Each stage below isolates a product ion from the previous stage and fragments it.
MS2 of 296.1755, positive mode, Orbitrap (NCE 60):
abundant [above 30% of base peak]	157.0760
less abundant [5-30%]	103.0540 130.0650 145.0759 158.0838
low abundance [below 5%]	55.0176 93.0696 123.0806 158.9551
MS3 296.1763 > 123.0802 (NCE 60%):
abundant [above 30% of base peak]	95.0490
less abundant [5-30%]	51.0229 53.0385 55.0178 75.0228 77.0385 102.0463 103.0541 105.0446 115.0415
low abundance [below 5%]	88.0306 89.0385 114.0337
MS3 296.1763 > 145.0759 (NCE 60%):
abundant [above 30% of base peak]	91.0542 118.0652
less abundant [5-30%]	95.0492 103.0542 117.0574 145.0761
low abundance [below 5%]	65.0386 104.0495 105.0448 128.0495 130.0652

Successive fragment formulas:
C18H22N3O+ -(C10H11N3)-> C8H11O+
C18H22N3O+ -(C9H13NO)-> C9H9N2+
Ion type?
[M+H]+
From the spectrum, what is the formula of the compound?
C18H21N3O
Propose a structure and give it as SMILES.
c1nc[nH]c1-c1ccc(CNC(=O)C2CC23CCCC3)cc1
